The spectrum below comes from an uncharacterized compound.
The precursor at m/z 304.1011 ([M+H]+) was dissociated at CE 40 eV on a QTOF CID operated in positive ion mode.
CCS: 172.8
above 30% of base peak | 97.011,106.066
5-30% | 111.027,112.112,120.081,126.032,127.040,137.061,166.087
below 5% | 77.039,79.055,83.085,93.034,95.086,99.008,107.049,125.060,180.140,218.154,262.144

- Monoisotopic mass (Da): 303.0929
- Can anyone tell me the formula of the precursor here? C16H18NO3S+
- What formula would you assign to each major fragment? 166.087 C9H12NO2+; 126.032 C9H4N+; 120.081 C8H10N+; 111.027 C6H7S+; 106.066 C7H8N+; 97.011 C5H5S+; 79.055 C6H7+; 77.039 C6H5+
- Peak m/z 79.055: C6H7+
- Product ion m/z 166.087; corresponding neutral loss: C7H6OS
- Telltale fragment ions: 77.039 = phenyl
- Which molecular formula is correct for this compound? C16H17NO3S
- rdbe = 9
- Which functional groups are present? carboxylic acid, amide, benzene ring, thiophene
- Tentative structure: c1ccc(CCC(=O)Nc2ccc(CCC(=O)O)cc2)s1
